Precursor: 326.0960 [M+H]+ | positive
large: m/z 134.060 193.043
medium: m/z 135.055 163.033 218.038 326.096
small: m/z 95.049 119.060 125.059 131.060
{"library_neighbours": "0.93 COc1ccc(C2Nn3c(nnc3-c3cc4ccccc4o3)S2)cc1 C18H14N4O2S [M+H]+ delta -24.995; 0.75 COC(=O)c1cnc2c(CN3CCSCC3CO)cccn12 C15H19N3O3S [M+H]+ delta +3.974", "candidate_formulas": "C15H9F2N7 (-0.1 ppm), C17H15N3O2S (+0.7 ppm), C8H19Cl2F2N5O2 (+1.0 ppm), C15H17FNO4P (+2.5 ppm), C8H15F4N3O6 (-3.0 ppm); 33 CHNOPSFCl formulas within 5 ppm", "formula": "C17H15N3O2S", "fragments": "218.038 C10H8N3OS+, 193.043 C9H9N2OS+, 163.033 C8H7N2S+, 134.060 C8H8NO+, 119.060 C7H7N2+", "rdbe": "12", "groups": "lactam, methoxy, thioether, benzene ring", "smiles": "COc1ccc(C=NN=C2SCC(=O)N2c2ccccc2)cc1", "name": "4-methoxybenzaldehyde (4-oxo-3-phenyl-1,3-thiazolidin-2-ylidene)hydrazone", "instrument": "Orbitrap ID-X", "collision_energy": "30% (normalized)"}
